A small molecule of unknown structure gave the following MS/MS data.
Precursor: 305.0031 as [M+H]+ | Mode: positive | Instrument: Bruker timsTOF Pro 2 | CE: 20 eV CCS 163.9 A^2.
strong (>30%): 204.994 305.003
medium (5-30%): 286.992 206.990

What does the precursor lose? H2O (water) to 286.992. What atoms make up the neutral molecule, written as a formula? C11H7F3N2OS2. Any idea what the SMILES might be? c1(NC(=O)c2ccc(SC(F)(F)F)cc2)nccs1.
